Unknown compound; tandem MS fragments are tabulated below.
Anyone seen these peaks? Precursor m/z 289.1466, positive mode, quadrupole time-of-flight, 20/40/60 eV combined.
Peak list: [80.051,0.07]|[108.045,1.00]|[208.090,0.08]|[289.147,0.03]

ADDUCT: [M+H]+
FORMULA: C15H17FN4O
RDBE: 9
GROUPS: amide, aniline nitrogen, pyridine, piperazine, aryl fluoride
SMILES: Cn1cccc1C(=O)N1CCN(c2ccc(F)cn2)CC1
NAME: 1-(5-fluoropyridin-2-yl)-4-(1-methyl-1H-pyrrole-2-carbonyl)piperazine
